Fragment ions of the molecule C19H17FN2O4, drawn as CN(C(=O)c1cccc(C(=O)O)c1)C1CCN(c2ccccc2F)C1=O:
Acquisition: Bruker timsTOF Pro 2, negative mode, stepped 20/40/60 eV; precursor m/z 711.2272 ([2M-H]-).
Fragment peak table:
355.110   100 = C19H16FN2O4-
134.061   8 = C8H8NO-
311.120   5 = C18H16FN2O2-
CCS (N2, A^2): 249.1
